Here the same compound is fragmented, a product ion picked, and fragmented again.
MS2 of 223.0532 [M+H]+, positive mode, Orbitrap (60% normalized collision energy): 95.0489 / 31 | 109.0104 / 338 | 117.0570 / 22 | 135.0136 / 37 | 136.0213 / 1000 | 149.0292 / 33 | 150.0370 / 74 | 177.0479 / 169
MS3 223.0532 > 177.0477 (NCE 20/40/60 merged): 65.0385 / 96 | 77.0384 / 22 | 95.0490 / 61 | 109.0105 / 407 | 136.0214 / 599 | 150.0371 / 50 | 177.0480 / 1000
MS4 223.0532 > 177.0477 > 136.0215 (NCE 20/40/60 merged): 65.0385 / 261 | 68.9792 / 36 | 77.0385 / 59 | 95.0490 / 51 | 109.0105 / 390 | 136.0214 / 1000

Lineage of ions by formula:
C10H11N2O2S+ -(CH2O2)-> C9H9N2S+ -(C2H3N)-> C7H6NS+
1. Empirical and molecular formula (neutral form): C10H10N2O2S
2. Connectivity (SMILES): CN(CC(=O)O)c1nc2ccccc2s1
